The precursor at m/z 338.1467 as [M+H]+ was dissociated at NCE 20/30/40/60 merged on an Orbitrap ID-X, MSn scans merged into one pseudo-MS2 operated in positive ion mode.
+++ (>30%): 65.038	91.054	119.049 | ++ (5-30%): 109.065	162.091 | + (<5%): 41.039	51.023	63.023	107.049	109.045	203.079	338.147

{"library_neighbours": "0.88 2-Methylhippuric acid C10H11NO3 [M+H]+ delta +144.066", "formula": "C17H18F3N3O", "smiles": "Cc1ccccc1C(=O)NCCn1nc(C(F)(F)F)cc1C1CC1"}
